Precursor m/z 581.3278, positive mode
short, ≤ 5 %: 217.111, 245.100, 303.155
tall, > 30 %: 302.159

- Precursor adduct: [2M+Na]+
- Neutral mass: 279.1695
- Formula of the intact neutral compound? C13H21N5O2
- Determine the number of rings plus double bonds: 6
- Which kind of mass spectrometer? Bruker timsTOF Pro 2
- CE: stepped 20/40/60 eV
- CCS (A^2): 235.1
